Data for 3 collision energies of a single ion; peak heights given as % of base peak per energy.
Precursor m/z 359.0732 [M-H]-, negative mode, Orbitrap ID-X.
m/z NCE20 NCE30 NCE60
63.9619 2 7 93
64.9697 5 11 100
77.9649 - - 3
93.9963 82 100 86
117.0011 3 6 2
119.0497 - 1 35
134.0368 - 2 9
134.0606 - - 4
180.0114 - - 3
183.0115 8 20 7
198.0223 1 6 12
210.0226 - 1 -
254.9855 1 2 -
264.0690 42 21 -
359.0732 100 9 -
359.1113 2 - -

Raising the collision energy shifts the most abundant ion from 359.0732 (C14H19N2O5S2-) to 64.9697 (HO2S-).
Formula	C14H20N2O5S2
Smiles	CNS(=O)(=O)C1CCN(S(=O)(=O)c2cccc3c2OCC3)CC1
